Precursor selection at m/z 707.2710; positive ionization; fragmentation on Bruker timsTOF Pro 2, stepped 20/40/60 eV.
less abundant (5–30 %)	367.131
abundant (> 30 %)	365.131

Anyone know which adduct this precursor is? [2M+Na]+. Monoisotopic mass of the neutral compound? 342.1413. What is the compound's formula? C16H23FN2O3S.
